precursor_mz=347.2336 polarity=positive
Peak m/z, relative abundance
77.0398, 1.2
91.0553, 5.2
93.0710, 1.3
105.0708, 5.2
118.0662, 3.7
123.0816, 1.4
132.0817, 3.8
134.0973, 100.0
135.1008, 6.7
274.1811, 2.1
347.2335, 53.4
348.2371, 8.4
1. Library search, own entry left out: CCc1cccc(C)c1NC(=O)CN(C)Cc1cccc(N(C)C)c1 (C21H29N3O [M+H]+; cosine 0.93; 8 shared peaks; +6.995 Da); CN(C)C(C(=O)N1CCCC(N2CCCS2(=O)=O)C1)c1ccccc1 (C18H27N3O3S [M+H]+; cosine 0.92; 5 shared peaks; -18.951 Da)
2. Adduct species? [M+H]+
3. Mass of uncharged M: 346.2256
4. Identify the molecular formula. C20H30N2O3
5. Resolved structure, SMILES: CCOC1CC(NC(=O)C(c2ccccc2)N(C)C)C12CCOCC2
6. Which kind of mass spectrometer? Bruker timsTOF Pro 2
7. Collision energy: stepped 20/40/60 eV
8. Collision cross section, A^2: 188.0
